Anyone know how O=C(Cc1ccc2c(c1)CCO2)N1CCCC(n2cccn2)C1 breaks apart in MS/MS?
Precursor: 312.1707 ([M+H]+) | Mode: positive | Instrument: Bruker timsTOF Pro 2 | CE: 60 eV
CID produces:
30-100%: [84.081 [C5H10N+],133.065 [C9H9O+]]
5-30%: [77.038 [C6H5+],79.054 [C6H7+],103.055 [C8H7+],105.070 [C8H9+]]
0-5%: [115.055 [C9H7+]]
CCS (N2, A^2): 169.3
